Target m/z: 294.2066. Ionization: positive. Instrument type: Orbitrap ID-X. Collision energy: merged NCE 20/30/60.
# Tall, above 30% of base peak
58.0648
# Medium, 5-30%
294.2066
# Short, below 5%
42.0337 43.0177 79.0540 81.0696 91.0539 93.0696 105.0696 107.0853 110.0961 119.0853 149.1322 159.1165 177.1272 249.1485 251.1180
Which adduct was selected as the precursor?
[M+H]+
Formula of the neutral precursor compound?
C17H27NO3
Annotate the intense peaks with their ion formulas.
58.0648 C3H8N+
Informative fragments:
58.0648 = dimethyliminium
Propose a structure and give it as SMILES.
CC1=CCCC2(C)OC2C2OC(=O)C(CN(C)C)C2CC1
Common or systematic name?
DMAPT
